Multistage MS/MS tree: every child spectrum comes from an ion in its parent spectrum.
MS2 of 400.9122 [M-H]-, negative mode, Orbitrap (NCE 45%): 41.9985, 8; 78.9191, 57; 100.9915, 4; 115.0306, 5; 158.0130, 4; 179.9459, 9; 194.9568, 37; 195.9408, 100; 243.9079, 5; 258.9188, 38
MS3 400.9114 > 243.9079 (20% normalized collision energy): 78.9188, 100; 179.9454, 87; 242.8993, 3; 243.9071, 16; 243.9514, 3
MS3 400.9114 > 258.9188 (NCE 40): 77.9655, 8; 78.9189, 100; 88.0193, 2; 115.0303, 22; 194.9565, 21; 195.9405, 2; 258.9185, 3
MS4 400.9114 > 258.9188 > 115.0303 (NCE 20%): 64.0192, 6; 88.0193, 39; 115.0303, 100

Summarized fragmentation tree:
C12H7BrClN4O3S- -(C5H4ClN3O)-> C7H3BrNO2S-
C12H7BrClN4O3S- -(C5H3ClN2O)-> C7H4BrN2O2S-
1. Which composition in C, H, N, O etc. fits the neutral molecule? C12H8BrClN4O3S
2. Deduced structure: N#Cc1cc(Br)cc(S(=O)(=O)NC(=O)Cn2cc(Cl)cn2)c1
